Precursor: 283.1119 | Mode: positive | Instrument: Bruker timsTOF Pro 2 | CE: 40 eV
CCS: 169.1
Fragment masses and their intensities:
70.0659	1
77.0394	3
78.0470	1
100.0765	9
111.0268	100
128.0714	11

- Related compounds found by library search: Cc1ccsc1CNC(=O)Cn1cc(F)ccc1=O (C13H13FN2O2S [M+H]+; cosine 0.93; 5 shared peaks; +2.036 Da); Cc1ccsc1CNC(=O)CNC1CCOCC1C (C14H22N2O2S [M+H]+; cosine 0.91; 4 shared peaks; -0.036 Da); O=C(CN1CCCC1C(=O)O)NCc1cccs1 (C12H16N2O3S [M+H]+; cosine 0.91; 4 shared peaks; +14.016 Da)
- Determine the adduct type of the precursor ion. [M+H]+
- Formula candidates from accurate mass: C13H16ClFN4 (-0.5 ppm), C13H18N2O3S (+2.9 ppm), C8H19ClN6OS (+5.9 ppm), C12H21Cl2FN2 (-6.9 ppm); 31 CHNOPSFCl formulas within 10 ppm
- Determine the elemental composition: C13H18N2O3S
- Structure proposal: Cc1ccsc1CNC(=O)CN1CCCC1C(=O)O
